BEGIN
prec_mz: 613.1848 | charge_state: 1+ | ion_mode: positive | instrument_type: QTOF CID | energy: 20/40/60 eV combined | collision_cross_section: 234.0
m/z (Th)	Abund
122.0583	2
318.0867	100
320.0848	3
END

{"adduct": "[2M+Na]+", "formula": "C15H18ClNO3", "fragments": "318.0867 C15H18ClNNaO3+", "smiles": "CCN(CCC(=O)O)C(=O)C1CC1c1ccccc1Cl"}
